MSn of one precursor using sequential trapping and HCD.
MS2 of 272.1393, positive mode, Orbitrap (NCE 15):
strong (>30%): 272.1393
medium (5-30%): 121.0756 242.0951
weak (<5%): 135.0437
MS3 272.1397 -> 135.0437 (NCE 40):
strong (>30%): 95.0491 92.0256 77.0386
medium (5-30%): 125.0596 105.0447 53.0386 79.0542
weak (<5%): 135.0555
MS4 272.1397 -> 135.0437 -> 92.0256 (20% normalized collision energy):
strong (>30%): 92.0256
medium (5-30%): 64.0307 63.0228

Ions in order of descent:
C15H18N3O2+ -(C7H11N3)-> C8H7O2+ -(C2H3O)-> C6H4O+
Adduct	[M+H]+
Formula	C15H17N3O2
Smiles	COc1cccc(C(=O)NC2CCc3nc[nH]c3C2)c1
